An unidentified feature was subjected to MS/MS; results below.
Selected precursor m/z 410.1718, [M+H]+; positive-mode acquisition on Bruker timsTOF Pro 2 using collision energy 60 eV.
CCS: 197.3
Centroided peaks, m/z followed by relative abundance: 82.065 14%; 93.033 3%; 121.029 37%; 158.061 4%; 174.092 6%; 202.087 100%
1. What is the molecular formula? C22H23N3O5
2. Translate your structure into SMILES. COC(=O)CNC(=O)c1ccc(NC(=O)c2ccc(N3CCCCC3=O)cc2)cc1
3. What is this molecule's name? methyl 2-({4-[4-(2-oxopiperidin-1-yl)benzamido]phenyl}formamido)acetate
